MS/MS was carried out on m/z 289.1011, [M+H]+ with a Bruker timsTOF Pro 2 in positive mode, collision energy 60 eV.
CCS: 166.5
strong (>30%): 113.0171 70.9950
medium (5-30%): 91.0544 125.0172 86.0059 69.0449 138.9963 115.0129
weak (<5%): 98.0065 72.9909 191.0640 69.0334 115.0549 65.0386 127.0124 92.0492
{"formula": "C15H16N2O2S", "groups": "amide, benzene ring, thiazole", "smiles": "O=C(Nc1nc(Cc2ccccc2)cs1)C1CCOC1"}
